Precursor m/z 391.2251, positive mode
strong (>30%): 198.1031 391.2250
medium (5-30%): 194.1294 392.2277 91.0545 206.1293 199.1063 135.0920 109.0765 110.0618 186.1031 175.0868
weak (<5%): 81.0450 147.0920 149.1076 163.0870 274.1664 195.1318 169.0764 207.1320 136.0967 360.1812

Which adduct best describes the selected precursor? [M+H]+. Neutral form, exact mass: 390.2168. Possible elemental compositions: C11H29ClF2N10O (-1.1 ppm), C22H26N6O (+2.6 ppm), C20H36Cl2N2O (-6.8 ppm); 61 CHNOPSFCl formulas within 10 ppm. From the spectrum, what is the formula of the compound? C22H26N6O. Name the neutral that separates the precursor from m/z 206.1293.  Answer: C11H11N3. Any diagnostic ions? 91.0545 = benzyl/tropylium. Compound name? (4S,5R)-4-{[(2-benzylpyrimidin-4-yl)amino]methyl}-5-(1,5-dimethyl-1H-pyrazol-4-yl)-1-methylpyrrolidin-2-one. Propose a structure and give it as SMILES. Cc1c(C2C(CNc3ccnc(Cc4ccccc4)n3)CC(=O)N2C)cnn1C. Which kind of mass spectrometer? Bruker timsTOF Pro 2. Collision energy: 20/40/60 eV combined. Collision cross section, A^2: 202.8.
